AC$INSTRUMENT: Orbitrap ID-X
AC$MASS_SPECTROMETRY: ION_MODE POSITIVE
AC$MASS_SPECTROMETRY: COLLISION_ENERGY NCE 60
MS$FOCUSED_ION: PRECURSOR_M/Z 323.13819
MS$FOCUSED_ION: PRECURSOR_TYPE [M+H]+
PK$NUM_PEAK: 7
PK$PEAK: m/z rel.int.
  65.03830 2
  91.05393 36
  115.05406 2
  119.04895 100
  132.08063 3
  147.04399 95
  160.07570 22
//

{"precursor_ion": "C19H19N2O3+", "formula": "C19H18N2O3", "name": "N-(p-Coumaroyl) Serotonin", "smiles": "O=C(C=Cc1ccc(O)cc1)NCCc1c[nH]c2ccc(O)cc12"}
